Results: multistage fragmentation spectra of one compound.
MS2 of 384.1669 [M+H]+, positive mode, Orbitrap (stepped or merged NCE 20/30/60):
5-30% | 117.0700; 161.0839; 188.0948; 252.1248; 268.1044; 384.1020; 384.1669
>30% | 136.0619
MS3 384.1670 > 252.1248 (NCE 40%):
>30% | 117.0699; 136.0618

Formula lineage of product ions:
C19H22N5O4+ -(C5H8O4)-> C14H14N5+
- Elemental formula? C19H21N5O4
- Which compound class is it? Nucleosides, nucleotides, and analogues > Purine nucleosides
- Canonical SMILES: OCC1OC(n2cnc3c(NC4CCc5ccccc54)ncnc32)C(O)C1O
